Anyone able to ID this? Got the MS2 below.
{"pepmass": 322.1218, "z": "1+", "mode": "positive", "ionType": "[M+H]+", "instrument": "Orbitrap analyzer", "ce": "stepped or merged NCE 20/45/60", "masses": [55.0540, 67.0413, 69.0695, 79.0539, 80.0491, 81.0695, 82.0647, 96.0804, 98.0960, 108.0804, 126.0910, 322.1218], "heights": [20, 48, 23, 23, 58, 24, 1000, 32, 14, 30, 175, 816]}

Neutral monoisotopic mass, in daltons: 321.1147
Neutral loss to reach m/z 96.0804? C9H10N2O3S
Q: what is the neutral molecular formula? C15H19N3O3S
Give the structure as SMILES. CS(=O)(=O)c1ccc(-c2noc(CCC3CCNC3)n2)cc1
